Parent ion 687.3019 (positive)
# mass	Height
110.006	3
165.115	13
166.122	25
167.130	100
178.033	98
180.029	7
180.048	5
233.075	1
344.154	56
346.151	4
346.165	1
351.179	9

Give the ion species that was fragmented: [2M+H]+
Monoisotopic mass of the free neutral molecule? 343.1467
Candidate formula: C17H21N5OS
SMILES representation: Cc1oc(-c2ccsc2)nc1CN1CCn2c(nnc2C(C)C)C1
Which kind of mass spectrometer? Bruker timsTOF Pro 2
CE: 60 eV
Collision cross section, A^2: 255.3
